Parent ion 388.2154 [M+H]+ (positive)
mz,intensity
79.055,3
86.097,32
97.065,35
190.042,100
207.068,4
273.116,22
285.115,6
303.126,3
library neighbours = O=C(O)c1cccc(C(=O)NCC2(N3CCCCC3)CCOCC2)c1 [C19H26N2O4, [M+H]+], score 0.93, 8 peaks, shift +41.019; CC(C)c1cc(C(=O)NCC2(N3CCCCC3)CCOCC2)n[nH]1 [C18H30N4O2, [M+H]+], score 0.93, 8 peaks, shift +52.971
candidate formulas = C20H26FN5O2 (+2.8 ppm), C23H25N5O (+5.7 ppm), C17H30FN5O2S (-5.9 ppm); 56 CHNOPSFCl formulas within 10 ppm
formula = C20H26FN5O2
rdbe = 10
smiles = O=C(NCC1(N2CCCCC2)CCOCC1)c1cnn(-c2ccc(F)cc2)n1
instrument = Bruker timsTOF Pro 2
collision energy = 40 eV
ccs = 196.1
